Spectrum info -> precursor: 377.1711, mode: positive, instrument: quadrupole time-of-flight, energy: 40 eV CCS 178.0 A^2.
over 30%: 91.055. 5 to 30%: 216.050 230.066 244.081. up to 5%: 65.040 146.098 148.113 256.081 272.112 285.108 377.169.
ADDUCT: [M+H]+
FORMULA: C18H19F3N6
SMILES: FC(F)(F)c1nc(N2CCCN(Cc3ccccc3)CC2)c2nc[nH]c2n1
